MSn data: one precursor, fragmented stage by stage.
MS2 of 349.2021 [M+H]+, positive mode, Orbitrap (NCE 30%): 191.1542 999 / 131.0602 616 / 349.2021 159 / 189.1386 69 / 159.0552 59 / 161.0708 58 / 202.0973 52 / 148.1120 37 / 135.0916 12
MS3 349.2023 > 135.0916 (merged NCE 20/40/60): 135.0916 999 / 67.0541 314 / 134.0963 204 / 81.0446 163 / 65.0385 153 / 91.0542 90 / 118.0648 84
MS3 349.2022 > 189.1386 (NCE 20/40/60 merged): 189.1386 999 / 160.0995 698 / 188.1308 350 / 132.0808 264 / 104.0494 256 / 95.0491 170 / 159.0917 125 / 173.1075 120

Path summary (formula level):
C21H25N4O+ -(C13H14N2O)-> C8H11N2+
C21H25N4O+ -(C9H8N2O)-> C12H17N2+
1. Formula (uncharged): C21H24N4O
2. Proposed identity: 1-(2-ethyl-4-phenylpiperazin-1-yl)-2-{1H-pyrrolo[2,3-b]pyridin-3-yl}ethan-1-one
3. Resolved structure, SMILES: CCC1CN(c2ccccc2)CCN1C(=O)Cc1c[nH]c2ncccc12
